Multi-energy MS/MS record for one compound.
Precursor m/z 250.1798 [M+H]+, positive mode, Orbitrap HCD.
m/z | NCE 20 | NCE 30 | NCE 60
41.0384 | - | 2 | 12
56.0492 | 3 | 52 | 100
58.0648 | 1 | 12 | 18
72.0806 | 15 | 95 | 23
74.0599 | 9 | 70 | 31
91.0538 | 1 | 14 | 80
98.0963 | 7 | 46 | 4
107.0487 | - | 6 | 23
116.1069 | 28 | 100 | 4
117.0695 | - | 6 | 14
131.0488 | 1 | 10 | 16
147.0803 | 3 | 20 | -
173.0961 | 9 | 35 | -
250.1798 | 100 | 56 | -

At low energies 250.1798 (C15H24NO2+) dominates the spectrum; 56.0492 (C3H6N+) does so at high energies.
Question: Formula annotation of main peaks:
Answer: 173.0961 C12H13O+, 147.0803 C10H11O+, 131.0488 C9H7O+, 117.0695 C9H9+, 116.1069 C6H14NO+, 107.0487 C7H7O+, 98.0963 C6H12N+, 91.0538 C7H7+
Question: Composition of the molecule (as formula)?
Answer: C15H23NO2
Question: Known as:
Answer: Alprenolol
Question: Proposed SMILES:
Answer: C=CCc1ccccc1OCC(O)CNC(C)C
